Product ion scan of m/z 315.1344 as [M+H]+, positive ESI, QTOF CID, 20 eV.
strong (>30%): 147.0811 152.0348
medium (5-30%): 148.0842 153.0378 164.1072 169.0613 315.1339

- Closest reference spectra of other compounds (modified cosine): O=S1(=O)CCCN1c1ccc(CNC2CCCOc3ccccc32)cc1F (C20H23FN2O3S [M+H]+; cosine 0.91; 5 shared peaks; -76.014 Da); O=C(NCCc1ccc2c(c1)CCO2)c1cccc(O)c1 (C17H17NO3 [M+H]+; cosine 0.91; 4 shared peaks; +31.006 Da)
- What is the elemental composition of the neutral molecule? C17H18N2O4
- Determine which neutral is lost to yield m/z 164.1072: C7H5NO3
- Does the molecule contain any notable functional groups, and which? amide, methoxy, benzene ring, pyridine
- Any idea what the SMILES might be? COc1cccc(C2CC2NC(=O)c2c[nH]c(=O)cc2OC)c1
- Identity: rac-4-methoxy-N-[(1R,2S)-2-(3-methoxyphenyl)cyclopropyl]-6-oxo-1,6-dihydropyridine-3-carboxamide
